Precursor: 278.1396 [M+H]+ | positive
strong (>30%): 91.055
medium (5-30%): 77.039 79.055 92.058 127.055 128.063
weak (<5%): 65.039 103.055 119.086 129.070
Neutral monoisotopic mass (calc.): 277.1314
Identify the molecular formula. C15H19NO4
Major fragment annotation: 128.063 C10H8+, 127.055 C10H7+, 103.055 C8H7+, 91.055 C7H7+, 79.055 C6H7+, 77.039 C6H5+
Class-specific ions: 77.039 = phenyl
SMILES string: COC(=O)CCNC(=O)C1(c2ccccc2)CC(O)C1
Instrument: Bruker timsTOF Pro 2
CE: 60 eV
